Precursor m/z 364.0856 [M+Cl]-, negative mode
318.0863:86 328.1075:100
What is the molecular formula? C20H15N3O2
Putative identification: 2-(NAPHTHALEN-1-YL)-N-[3-(PYRIDIN-2-YL)-1,2-OXAZOL-5-YL]ACETAMIDE
Predicted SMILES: c1cccnc1-c1cc(NC(=O)Cc2cccc3ccccc23)on1
Which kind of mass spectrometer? Orbitrap ID-X
CE: 15% (normalized)
